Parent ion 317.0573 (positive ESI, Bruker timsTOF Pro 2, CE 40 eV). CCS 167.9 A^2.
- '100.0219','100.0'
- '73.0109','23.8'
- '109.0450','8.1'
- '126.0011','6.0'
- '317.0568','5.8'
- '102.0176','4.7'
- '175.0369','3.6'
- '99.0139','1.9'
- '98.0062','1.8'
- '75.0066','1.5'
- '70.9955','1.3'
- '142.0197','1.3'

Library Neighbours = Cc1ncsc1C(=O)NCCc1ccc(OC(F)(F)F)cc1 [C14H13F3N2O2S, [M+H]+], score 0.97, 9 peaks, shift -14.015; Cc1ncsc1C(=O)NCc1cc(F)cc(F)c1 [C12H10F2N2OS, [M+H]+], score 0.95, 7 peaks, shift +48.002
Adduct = [M+H]+
Neutral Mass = 316.0493
Candidate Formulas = C13H11F3N2O2S (+2.2 ppm), C12H16ClF3O2S (-3.6 ppm), C11H13F4O4P (+4.0 ppm); 85 CHNOPSFCl formulas within 10 ppm
Formula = C13H11F3N2O2S
Fragments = 175.0369 C8H6F3O+, 126.0011 C5H4NOS+, 100.0219 C4H6NS+
Groups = amide, benzene ring, thiazole, trifluoromethyl
Smiles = Cc1ncsc1C(=O)NCc1ccccc1OC(F)(F)F
